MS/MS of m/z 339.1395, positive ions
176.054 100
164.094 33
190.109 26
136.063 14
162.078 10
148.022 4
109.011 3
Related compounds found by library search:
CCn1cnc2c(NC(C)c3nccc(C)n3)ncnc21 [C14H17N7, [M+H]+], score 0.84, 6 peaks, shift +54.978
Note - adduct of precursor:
[M+H]+
Give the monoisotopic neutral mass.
338.1314
Molecular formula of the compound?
C17H18N6S
Give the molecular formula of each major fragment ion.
190.109 C9H12N5+, 176.054 C10H10NS+, 164.094 C7H10N5+, 162.078 C7H8N5+, 148.022 C8H6NS+, 136.063 C5H6N5+
What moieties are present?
benzene ring; imidazole; thiazole; pyrimidine
Structure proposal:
CCn1cnc2c(NC(C)Cc3nc4ccccc4s3)ncnc21
MS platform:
Bruker timsTOF Pro 2
Which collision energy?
40 eV
CCS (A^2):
179.9
